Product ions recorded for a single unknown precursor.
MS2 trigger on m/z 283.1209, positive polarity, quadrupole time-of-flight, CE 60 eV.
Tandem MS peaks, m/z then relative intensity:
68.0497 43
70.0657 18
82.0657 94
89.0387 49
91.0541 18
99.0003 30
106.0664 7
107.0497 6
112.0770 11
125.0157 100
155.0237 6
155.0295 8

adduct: [M+H]+
formula: C14H19ClN2O2
groups: amide; primary amine; benzene ring; pyrrolidine; aryl chloride
smiles: Cc1cc(OCC(=O)N2CCC(CN)C2)ccc1Cl
name: 1-[3-(aminomethyl)pyrrolidin-1-yl]-2-(4-chloro-3-methylphenoxy)ethan-1-one
